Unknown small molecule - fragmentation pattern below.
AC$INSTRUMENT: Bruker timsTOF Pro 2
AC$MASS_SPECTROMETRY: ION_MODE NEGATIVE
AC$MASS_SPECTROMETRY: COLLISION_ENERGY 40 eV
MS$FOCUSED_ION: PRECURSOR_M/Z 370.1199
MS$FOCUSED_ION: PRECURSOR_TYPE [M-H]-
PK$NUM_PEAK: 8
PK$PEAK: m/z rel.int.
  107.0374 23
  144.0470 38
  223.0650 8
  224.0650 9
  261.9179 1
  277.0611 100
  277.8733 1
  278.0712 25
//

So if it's [M-H]-, the molecule itself is 370.1199 + 1.0073 = 371.1272 Da.
Against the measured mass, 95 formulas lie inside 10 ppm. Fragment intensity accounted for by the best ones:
C22H17N3O3 +0.5 ppm, 99%
C15H17N9OS -1.3 ppm, 99%
C10H17F4N9S +2.2 ppm, 99%
C19H18FN3O4 -2.6 ppm, 99%
Coverage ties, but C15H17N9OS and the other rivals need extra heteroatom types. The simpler C22H17N3O3 is right (+0.5 ppm; RDBE 16).
The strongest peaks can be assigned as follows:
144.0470 C9H6NO-, loss of C13H10N2O2
107.0374 C6H5NO-, loss of C16H11N2O2
Bond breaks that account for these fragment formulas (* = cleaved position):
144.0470 *c1c[nH]c(=O)c2ccccc12
107.0374 *OCc1cccnc1
Hence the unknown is O=C(Nc1cccc(OCc2cccnc2)c1)c1c[nH]c(=O)c2ccccc12, corresponding to C22H17N3O3.
